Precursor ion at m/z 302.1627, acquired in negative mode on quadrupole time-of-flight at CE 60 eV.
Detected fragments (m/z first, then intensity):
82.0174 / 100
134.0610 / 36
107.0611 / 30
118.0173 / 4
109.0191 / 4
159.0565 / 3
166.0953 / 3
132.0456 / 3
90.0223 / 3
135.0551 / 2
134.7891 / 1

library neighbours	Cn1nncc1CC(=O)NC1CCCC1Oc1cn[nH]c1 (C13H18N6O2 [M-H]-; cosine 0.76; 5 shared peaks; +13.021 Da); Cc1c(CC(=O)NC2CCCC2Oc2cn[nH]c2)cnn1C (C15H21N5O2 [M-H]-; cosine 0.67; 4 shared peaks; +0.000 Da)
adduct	[M-H]-
neutral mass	303.1695
formula	C15H21N5O2
smiles	C(C(=O)NC1CCCC1Oc1cn[nH]c1)c1cc(C)nn1C
